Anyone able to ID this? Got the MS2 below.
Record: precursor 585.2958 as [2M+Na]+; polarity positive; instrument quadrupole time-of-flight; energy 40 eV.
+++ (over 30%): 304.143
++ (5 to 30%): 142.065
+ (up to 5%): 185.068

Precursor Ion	C28H40F2N6NaO4+
Formula	C14H20FN3O2
Smiles	C1(CO)CC(F)CN1C(=O)NCCc1ncccc1C
Name	4-fluoro-2-(hydroxymethyl)-N-[2-(3-methylpyridin-2-yl)ethyl]pyrrolidine-1-carboxamide
